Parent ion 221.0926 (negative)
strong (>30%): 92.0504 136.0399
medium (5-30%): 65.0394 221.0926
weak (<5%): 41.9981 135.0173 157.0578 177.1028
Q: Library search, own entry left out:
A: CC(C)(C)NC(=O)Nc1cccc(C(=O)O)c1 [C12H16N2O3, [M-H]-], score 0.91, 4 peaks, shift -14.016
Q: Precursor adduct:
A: [M-H]-
Q: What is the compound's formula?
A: C11H14N2O3
Q: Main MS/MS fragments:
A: 177.1028 C10H13N2O-; 136.0399 C7H6NO2-; 92.0504 C6H6N-
Q: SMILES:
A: CC(C)NC(=O)Nc1cccc(C(=O)O)c1
Q: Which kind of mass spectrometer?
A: Orbitrap ID-X, MSn scans merged into one pseudo-MS2
Q: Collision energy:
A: merged NCE 15/20/40/60
